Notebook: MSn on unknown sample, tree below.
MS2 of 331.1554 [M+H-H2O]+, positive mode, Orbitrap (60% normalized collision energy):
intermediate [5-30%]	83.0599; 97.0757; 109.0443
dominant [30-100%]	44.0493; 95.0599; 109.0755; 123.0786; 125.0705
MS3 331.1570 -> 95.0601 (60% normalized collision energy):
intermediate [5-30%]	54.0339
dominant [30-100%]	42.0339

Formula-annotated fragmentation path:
C17H20FN4O2+ -(C12H13FN2O2)-> C5H7N2+
What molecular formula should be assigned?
C17H21FN4O3
Propose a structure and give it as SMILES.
Cn1cc(C2CN(C(=O)NCc3ccc(CO)c(F)c3)CCO2)cn1
